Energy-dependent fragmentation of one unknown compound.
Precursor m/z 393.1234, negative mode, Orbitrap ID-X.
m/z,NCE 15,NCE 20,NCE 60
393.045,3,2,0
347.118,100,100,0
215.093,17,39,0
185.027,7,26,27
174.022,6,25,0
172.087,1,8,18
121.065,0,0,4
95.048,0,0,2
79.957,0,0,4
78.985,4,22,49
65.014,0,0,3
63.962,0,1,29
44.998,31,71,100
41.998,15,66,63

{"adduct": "[M+HCOO]-", "fragments": "347.118 C16H19N4O3S-, 215.093 C11H11N4O-, 174.022 C6H8NO3S-, 172.087 C10H10N3-, 78.985 CH3O2S-, 63.962 O2S-, 41.998 CNO-", "formula": "C16H20N4O3S", "smiles": "Cc1cc(NC(=O)NC2(C)CCS(=O)(=O)C2)nn1-c1ccccc1"}
